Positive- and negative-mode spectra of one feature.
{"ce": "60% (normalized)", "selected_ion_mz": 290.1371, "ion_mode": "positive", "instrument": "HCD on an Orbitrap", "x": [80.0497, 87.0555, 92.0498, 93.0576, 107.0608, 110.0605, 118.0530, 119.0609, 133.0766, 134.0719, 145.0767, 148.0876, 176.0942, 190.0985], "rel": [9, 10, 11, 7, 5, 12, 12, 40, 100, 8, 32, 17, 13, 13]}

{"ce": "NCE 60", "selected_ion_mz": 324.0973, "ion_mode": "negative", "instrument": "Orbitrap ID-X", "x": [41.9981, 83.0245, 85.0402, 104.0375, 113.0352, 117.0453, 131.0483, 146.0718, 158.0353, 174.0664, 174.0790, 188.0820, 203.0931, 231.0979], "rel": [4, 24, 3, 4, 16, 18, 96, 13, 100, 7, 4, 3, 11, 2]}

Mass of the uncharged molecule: 289.1298 from 290.1371 as [M+H]+; 289.1279 from 324.0973 as [M+Cl]-.
- Empirical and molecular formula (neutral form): C12H15N7O2
- Determine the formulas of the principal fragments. from the [M+Cl]- precursor, 117.0453 C7H5N2-, 113.0352 C4H5N2O2-, 83.0245 C3H3N2O-, 41.9981 CNO-
- Enter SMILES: Cn1nnnc1-c1cccc(NC(=O)CNC(=O)CN)c1
- Compound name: 2-amino-N-({[3-(1-methyl-1H-1,2,3,4-tetrazol-5-yl)phenyl]carbamoyl}methyl)acetamide
